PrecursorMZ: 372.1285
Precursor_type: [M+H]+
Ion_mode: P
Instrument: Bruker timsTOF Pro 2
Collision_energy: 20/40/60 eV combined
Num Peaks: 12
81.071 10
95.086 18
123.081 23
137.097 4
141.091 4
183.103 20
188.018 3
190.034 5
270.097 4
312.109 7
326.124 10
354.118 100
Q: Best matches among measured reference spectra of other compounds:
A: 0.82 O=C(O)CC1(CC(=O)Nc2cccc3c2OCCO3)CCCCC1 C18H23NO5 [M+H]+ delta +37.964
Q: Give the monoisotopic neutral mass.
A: 371.1203
Q: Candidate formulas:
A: C10H19F6N5OS (-0.6 ppm), C17H22FNO5S (+2.6 ppm), C9H18F5N5O5 (-4.3 ppm), C18H21N5S2 (-7.0 ppm), C15H22ClN5O2S (+7.9 ppm); 98 CHNOPSFCl formulas within 10 ppm
Q: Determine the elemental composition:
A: C17H22FNO5S
Q: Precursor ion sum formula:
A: C17H23FNO5S+
Q: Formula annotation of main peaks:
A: 354.118 C17H21FNO4S+; 326.124 C16H21FNO3S+; 312.109 C15H19FNO3S+; 95.086 C7H11+; 81.071 C6H9+
Q: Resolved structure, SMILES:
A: CS(=O)(=O)c1ccc(F)c(NC(=O)CC2(CC(=O)O)CCCCC2)c1
